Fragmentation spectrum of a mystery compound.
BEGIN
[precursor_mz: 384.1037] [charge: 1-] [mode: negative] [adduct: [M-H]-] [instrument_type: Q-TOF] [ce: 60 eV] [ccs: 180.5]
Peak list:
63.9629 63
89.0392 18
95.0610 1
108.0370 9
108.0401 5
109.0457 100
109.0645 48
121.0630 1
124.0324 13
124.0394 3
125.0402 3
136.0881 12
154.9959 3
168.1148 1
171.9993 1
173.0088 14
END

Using [M-H]-, the arithmetic 384.1037 + 1.0073 gives 385.1110 Da for M.
Within 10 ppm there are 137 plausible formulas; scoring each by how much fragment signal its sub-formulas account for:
C16H20FN3O5S +0.5 ppm, 100%
C14H22F3N3O2S2 +1.1 ppm, 98%
C12H19N9O2S2 +1.7 ppm, 98%
Taking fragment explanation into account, C16H20FN3O5S ranks highest (+0.5 ppm; RDBE 8).
Fragment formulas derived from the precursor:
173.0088 C7H6FO2S-, loss of C9H13N3O3
136.0881 C7H10N3-, loss of C9H9FO5S
109.0645 C7H9O-, loss of C9H10FN3O4S
109.0457 C7H6F-, loss of C9H13N3O5S
89.0392 C7H5-, loss of C9H14FN3O5S
63.9629 O2S-, loss of C16H19FN3O3
Compound: c1c(S(=O)(=O)Nc2c(C)nn(CCOC)c2C)cc(F)c(C)c1C(=O)O; Formula: C16H20FN3O5S
